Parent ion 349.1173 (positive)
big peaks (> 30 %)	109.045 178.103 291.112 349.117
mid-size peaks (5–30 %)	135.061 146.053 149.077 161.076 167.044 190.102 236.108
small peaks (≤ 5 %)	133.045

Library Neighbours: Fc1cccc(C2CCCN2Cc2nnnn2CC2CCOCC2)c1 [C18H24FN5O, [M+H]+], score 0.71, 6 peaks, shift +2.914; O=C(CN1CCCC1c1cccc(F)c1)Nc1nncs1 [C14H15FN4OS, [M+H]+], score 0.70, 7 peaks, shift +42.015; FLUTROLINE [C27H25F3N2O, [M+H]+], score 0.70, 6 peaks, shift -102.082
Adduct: [M+H]+
Neutral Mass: 348.1097
Formula: C15H16F4N2O3
Fragments: 291.112 C13H15F4N2O+, 190.102 C12H13FN+, 178.103 C11H13FN+, 167.044 C5H6F3N2O+, 161.076 C11H10F+, 146.053 C10H7F+, 135.061 C9H8F+, 109.045 C7H6F+
Groups: amide, alcohol, benzene ring, piperidine, trifluoromethyl, aryl fluoride
Smiles: O=C(CO)N1CCC(c2ccc(F)cc2)C(NC(=O)C(F)(F)F)C1
Instrument: Bruker timsTOF Pro 2
Collision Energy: stepped 20/40/60 eV
Ccs: 175.2
